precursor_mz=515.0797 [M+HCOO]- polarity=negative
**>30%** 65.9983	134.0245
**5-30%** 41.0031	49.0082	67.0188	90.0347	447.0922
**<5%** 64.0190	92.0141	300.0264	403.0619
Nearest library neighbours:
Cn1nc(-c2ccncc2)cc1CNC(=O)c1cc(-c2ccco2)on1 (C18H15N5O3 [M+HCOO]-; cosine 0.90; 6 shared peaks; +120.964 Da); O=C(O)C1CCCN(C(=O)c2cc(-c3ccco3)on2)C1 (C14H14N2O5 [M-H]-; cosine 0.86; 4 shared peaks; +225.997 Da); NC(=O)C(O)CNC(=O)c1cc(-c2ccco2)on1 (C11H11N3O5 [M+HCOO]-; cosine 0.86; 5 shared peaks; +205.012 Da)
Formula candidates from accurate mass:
C20H12F6N4O3 (+0.3 ppm), C12H23Cl2F2N6O5P (+0.5 ppm), C22H12FN8O2P (+2.1 ppm); 218 CHNOPSFCl formulas within 5 ppm
Proposed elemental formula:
C20H12F6N4O3
Loss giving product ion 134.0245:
C14H9F6N3O3
Proposed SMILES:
O=C(Nc1cnn(Cc2ccc(C(F)(F)F)cc2C(F)(F)F)c1)c1cc(-c2ccco2)on1
What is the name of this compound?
Ceapin-A7
Instrument:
Orbitrap ID-X, MSn scans merged into one pseudo-MS2
Energy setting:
merged NCE 15/20/40/60
